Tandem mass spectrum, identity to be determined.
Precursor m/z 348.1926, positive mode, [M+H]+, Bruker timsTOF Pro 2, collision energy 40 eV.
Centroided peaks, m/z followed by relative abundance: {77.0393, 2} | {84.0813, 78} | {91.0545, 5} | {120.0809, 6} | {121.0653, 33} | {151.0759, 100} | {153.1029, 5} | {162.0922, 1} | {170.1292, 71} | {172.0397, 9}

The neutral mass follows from [M+H]+ as 348.1926 - 1.0073 = 347.1853 Da.
34 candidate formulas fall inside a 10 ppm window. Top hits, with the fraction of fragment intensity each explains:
C11H25N9O2S +0.4 ppm, 100%
C18H25N3O4 +2.4 ppm, 100%
C16H22FN7O -4.8 ppm, 100%
C14H27FN5O2P -9.6 ppm, 100%
Parsimony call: C18H25N3O4 (+2.4 ppm, RDBE 8) beats C11H25N9O2S, which covers the fragments equally but needs more heteroatom kinds.
Fragment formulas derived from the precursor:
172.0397 C10H6NO2+, loss of C8H20N2O2
170.1292 C8H16N3O+, loss of C10H10O3
153.1029 C8H13N2O+, loss of C10H13NO3
151.0759 C9H11O2+, loss of C9H15N3O2
121.0653 C8H9O+, loss of C10H17N3O3; methoxybenzyl
120.0809 C8H10N+, loss of C10H16N2O4
91.0545 C7H7+, loss of C11H19N3O4; benzyl/tropylium
84.0813 C5H10N+, loss of C13H16N2O4; tetrahydropyridinium (piperidine type)
Fragment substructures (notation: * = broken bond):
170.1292 *N1CCCC(N2CCNC2=O)C1
153.1029 *CCCC(C*)N1CCNC1=O
151.0759 *Cc1ccc(OC)cc1OC
84.0813 *C1CCCN(*)C1
The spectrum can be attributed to 1-{1-[2-(2,4-dimethoxyphenyl)acetyl]piperidin-3-yl}imidazolidin-2-one, C18H25N3O4, COc1ccc(CC(=O)N2CCCC(N3CCNC3=O)C2)c(OC)c1.
